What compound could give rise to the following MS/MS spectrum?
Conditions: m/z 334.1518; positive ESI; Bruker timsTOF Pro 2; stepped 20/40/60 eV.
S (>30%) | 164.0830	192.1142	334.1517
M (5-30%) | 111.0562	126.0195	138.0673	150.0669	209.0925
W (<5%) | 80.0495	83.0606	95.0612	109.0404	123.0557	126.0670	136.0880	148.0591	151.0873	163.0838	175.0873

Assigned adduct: [M+H]+. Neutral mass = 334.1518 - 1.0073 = 333.1445 Da.
10 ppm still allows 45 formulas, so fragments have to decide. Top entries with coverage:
C12H20FN5O5 -1.0 ppm, 100%
C15H19N5O4 +2.5 ppm, 100%
C13H21F2N5OS +3.1 ppm, 100%
C10H17F2N9O2 -8.4 ppm, 100%
Parsimony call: C15H19N5O4 (+2.5 ppm, RDBE 9) beats C12H20FN5O5, which covers the fragments equally but needs more heteroatom kinds.
Product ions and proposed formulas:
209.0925 C10H13N2O3+, loss of C5H7N3O
192.1142 C10H14N3O+, loss of C5H6N2O3
164.0830 C8H10N3O+, loss of C7H10N2O3
150.0669 C7H8N3O+, loss of C8H12N2O3
138.0673 C6H8N3O+, loss of C9H12N2O3
126.0195 C5H4NO3+, loss of C10H16N4O
111.0562 C5H7N2O+, loss of C10H13N3O3
Candidate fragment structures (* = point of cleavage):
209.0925 *CCCC(C*)NC(=O)c1cc(OC)no1
192.1142 *C1CCCN(c2nccn(C)c2=O)C1
126.0195 *C(=O)c1cc(OC)no1
111.0562 *c1nccn(C)c1=O
These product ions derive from COc1cc(C(=O)NC2CCCN(c3nccn(C)c3=O)C2)on1, molecular formula C15H19N5O4.
